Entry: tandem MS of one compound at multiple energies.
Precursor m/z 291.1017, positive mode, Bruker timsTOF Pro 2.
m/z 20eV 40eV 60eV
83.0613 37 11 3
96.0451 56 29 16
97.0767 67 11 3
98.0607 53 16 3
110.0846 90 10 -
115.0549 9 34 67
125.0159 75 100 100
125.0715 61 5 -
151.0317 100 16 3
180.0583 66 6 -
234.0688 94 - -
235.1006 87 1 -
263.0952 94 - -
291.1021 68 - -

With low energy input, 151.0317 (C9H8Cl+) is the prominent product ion; with high energy input, 125.0159 (C7H6Cl+) is.
adduct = [M+H]+
fragments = 151.0317 C9H8Cl+; 125.0159 C7H6Cl+; 115.0549 C9H7+
formula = C14H15ClN4O
smiles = Cc1c(C(=O)N2CC(c3cccc(Cl)c3)C2)nnn1C
